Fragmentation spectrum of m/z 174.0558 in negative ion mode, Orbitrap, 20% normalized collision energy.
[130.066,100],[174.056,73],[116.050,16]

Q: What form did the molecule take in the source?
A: [M-H]-
Q: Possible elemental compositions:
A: C10H9NO2 (-1.4 ppm), C5H10ClN5 (+3.4 ppm)
Q: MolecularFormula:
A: C10H9NO2
Q: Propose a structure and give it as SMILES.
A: C(=O)(O)Cn1ccc2ccccc21
